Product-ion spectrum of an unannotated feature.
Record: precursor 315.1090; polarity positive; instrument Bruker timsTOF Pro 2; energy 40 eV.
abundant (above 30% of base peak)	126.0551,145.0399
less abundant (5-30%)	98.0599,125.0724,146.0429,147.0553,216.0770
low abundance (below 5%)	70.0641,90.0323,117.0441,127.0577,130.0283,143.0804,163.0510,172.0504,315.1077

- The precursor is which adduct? [M+H]+
- Fragment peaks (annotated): 216.0770 C11H10N3O2+; 172.0504 C9H6N3O+; 147.0553 C8H7N2O+; 145.0399 C8H5N2O+; 126.0551 C6H8NO2+; 125.0724 C6H9N2O+; 98.0599 C5H8NO+
- What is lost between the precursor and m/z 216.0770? C4H5NO2
- Provide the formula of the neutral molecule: C15H14N4O4
- Equivalents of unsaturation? 11
- Please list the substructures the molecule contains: amide, imide, benzene ring, pyrimidine
- Structure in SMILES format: O=C(NCCN1C(=O)CCC1=O)c1nc2ccccc2c(=O)[nH]1
